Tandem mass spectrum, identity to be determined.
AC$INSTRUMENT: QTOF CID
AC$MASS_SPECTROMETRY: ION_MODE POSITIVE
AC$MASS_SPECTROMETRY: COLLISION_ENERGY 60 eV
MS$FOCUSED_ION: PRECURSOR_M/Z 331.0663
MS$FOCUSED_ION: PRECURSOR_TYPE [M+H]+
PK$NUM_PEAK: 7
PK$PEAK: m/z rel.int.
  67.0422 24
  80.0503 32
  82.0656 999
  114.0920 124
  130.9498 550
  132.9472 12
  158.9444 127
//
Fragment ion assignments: 158.9444 C5H4BrO+, 130.9498 C4H4Br+, 82.0656 C5H8N+
Single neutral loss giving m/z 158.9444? C8H16N2O2
MolecularFormula: C13H19BrN2O3
Which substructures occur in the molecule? amide, methoxy, tertiary amine, pyrrolidine, furan, aryl bromide
Report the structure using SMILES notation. COC1CC(C(=O)N(C)Cc2ccc(Br)o2)N(C)C1
